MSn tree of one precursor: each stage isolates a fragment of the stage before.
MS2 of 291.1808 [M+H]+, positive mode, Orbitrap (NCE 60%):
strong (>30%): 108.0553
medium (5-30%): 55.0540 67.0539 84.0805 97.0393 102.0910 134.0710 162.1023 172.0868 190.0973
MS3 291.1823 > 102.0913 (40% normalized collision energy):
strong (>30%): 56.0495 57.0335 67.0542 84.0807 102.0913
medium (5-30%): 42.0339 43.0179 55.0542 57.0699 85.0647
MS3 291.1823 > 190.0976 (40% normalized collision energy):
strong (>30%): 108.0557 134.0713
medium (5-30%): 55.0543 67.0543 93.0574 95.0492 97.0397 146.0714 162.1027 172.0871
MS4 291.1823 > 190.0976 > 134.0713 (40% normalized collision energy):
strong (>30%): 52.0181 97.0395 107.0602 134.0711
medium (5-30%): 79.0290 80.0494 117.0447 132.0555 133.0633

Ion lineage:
C15H23N4O2+ -(C10H11N3O)-> C5H12NO+
C15H23N4O2+ -(C5H11NO)-> C10H12N3O+ -(C3H4O)-> C7H8N3+
{"formula": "C15H22N4O2", "smiles": "O=C(C1CCN(c2cnccn2)CC1)N1CCCC1CO"}
